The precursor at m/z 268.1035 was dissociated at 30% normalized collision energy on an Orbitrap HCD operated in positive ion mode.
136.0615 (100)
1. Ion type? [M+H]+
2. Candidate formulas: C8H15F2N5OS (-1.2 ppm), C10H13N5O4 (-2.0 ppm), C12H20Cl2FN (+2.0 ppm), C10H19ClFN3S (-3.7 ppm), C10H16ClF2N3O (+4.6 ppm); 9 CHNOPSFCl formulas within 5 ppm
3. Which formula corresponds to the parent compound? C10H13N5O4
4. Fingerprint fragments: 136.0615 = protonated adenine
5. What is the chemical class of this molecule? Nucleosides, nucleotides, and analogues / Purine nucleosides
6. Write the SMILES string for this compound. C1(CO)OC(n2cnc3c(N)ncnc32)C(O)C1O
